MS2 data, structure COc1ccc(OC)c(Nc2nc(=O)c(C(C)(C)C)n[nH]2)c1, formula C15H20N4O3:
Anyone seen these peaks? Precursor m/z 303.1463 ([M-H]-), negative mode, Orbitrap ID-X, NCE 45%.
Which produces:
# major [> 30 %]
163.0498
# moderate [5–30 %]
147.0186 / 148.0265 / 190.0242 / 273.0971 [C13H13N4O3-]
# minor [≤ 5 %]
162.0419 / 288.1204 [C14H16N4O3-]
